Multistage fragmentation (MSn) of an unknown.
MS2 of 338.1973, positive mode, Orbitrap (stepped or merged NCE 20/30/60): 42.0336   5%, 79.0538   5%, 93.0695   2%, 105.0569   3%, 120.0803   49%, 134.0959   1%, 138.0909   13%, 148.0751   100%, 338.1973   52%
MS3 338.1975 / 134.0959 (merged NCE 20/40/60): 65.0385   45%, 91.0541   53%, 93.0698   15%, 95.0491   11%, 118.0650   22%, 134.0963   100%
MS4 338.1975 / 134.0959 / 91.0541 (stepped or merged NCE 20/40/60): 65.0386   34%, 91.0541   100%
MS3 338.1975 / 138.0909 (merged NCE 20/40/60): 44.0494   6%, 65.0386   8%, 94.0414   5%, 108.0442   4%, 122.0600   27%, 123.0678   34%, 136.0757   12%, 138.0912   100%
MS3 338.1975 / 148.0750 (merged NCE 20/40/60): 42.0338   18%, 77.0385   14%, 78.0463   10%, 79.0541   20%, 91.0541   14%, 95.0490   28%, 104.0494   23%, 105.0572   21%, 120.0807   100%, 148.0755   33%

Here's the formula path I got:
C19H24N5O+, minus C10H14N4 gives C9H10NO+
{"adduct": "[M+H]+", "formula": "C19H23N5O", "smiles": "CN(C)c1cccc(C(=O)N2CC3CN(c4ncccn4)CC3C2)c1"}
